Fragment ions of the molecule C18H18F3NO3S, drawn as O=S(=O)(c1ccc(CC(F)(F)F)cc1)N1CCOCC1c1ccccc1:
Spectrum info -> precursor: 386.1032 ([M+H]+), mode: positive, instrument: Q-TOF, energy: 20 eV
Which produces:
266.0465/100 [C10H11F3NO2S+]; 163.0997/8 [C10H13NO+]; 223.0042/7 [C8H6F3O2S+]; 386.1035/4 [C18H19F3NO3S+]
Ion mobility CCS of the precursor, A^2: 174.7
